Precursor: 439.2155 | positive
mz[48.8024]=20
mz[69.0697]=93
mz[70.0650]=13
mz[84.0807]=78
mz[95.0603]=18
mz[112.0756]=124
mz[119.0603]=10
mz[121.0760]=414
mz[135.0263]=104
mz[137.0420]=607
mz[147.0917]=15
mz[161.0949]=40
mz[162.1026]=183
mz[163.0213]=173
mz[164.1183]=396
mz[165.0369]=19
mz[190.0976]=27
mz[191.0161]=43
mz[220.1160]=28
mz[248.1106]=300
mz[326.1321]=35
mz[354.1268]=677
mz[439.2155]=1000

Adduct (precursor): [M+H]+. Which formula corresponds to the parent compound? C24H30N4O2S. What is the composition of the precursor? C24H31N4O2S+. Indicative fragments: 84.0807 = tetrahydropyridinium (piperidine type). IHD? 12. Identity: 1-[2-(PIPERIDINE-1-CARBONYL)-4,5,6,7-TETRAHYDRO-1-BENZOTHIOPHENE-5-CARBONYL]-4-(PYRIDIN-2-YL)PIPERAZINE. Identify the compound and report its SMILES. O=C(c1cc2c(s1)CCC(C(=O)N1CCN(c3ccccn3)CC1)C2)N1CCCCC1. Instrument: Orbitrap ID-X. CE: stepped or merged NCE 20/45/60.
